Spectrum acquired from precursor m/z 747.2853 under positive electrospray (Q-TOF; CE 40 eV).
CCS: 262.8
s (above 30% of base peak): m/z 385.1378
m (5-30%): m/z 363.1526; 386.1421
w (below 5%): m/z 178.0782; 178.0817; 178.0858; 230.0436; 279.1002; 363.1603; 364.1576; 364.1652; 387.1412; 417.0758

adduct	[2M+Na]+
precursor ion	C36H44N4NaO12+
formula	C18H22N2O6
rdbe	9
groups	carboxylic acid, amide, methoxy, nitrile, benzene ring
smiles	COc1cc(C#N)ccc1OCC(=O)N(CCC(=O)O)C1CCOCC1
